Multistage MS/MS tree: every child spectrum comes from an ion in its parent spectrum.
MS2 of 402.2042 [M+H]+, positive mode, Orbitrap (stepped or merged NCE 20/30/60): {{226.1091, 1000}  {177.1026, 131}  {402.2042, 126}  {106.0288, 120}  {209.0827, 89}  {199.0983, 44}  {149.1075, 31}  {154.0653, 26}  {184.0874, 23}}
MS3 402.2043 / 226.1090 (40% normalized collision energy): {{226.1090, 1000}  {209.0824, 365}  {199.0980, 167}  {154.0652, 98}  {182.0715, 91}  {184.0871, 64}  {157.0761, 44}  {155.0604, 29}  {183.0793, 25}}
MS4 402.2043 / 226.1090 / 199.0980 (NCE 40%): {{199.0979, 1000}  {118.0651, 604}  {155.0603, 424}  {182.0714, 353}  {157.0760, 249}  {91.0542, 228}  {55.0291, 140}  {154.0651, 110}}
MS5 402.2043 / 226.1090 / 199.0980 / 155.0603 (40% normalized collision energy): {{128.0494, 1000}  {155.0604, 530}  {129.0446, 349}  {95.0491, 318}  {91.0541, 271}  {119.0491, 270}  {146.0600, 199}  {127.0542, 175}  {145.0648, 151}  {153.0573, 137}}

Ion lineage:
C22H24N7O+, minus C10H12N2O gives C12H12N5+, minus CHN gives C11H11N4+, minus CH4N2 gives C10H7N2+
Formula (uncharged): C22H23N7O. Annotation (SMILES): Cc1ccc(-c2nn(C(C)(C)CNC(=O)c3ccncc3)c3ncnc(N)c23)cc1.
